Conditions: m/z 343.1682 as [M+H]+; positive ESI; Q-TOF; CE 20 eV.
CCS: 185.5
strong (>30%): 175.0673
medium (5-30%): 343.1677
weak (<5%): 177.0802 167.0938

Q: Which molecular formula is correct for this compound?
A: C17H19FN6O
Q: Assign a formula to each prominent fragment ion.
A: 175.0673 C10H8FN2+
Q: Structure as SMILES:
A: COC1CN(Cc2cnn(-c3ccc(F)cc3)c2)CC1c1c[nH]nn1
